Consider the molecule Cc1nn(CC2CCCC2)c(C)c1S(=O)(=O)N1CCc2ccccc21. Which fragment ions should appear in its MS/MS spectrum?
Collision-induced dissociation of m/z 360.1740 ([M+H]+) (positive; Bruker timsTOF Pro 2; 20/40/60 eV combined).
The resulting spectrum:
high: m/z 360.1744 [C19H26N3O2S+]
mid: m/z 96.0690 [C5H8N2+],118.0662 [C8H8N+],119.0737 [C8H9N+],161.0390,178.1476 [C11H18N2+],243.1169,278.0967 [C13H16N3O2S+]
low: m/z 91.0551 [C7H7+],97.0768 [C5H9N2+],109.0770 [C6H9N2+],143.0284 [C5H7N2OS+]
